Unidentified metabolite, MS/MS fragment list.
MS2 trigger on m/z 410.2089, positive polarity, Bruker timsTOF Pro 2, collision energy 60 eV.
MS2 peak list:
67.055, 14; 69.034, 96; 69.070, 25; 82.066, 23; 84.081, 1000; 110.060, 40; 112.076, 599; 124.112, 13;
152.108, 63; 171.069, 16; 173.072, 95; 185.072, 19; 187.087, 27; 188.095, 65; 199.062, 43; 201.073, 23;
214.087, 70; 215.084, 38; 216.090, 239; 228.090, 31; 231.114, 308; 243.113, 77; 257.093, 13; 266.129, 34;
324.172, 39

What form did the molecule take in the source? [M+H]+. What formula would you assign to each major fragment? 231.114 C13H15N2O2+; 216.090 C12H12N2O2+; 112.076 C6H10NO+; 84.081 C5H10N+; 69.034 C4H5O+. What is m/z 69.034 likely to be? C4H5O+. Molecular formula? C23H27N3O4. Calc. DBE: 12. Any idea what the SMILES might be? COc1cc(OC)cc(-c2cccc(NC(=O)C3CCCN(C(=O)C4CC4)C3)n2)c1.
